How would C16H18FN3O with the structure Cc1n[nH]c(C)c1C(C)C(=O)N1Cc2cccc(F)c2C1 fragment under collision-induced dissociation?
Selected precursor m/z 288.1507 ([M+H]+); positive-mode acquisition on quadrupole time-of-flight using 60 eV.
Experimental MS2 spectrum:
- abundant, above 30% of base peak: 123.0922 [C7H11N2+]
- less abundant, 5-30%: 67.0417 [C4H5N+]	68.0497 [C4H6N+]	80.0497 [C5H6N+]	82.0654 [C5H8N+]	109.0450 [C7H6F+]	135.0486 [C8H6FN+]	136.0558 [C8H7FN+]
CCS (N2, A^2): 174.0
